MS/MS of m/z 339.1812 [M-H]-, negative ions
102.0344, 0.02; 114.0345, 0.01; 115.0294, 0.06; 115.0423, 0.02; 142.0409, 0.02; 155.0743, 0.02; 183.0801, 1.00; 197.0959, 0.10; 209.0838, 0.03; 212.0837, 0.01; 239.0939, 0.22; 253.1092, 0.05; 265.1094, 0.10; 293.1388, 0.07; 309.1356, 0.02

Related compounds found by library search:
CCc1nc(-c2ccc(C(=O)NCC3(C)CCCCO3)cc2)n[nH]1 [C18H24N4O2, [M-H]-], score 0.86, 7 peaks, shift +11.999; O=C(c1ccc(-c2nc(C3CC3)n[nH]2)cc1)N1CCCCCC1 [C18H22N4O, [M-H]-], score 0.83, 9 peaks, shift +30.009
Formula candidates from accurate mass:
C15H20N10 (+3.6 ppm), C19H24N4O2 (-4.3 ppm), C12H26F2N6OS (+8.2 ppm), C18H29ClN2O2 (-9.6 ppm); 35 CHNOPSFCl formulas within 10 ppm
Proposed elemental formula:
C19H24N4O2
Fragment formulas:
293.1388 C17H17N4O-, 265.1094 C15H13N4O-, 239.0939 C13H11N4O-
Determine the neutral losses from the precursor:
C2H6O (ethanol) to 293.1388
Predicted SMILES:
c1cc(C(=O)N2CCCC(OCC)C2)ccc1-c1nc(C2CC2)n[nH]1
Name:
1-[4-(3-cyclopropyl-1H-1,2,4-triazol-5-yl)benzoyl]-3-ethoxypiperidine
Instrument:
Bruker timsTOF Pro 2
Energy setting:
60 eV
CCS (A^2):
204.9
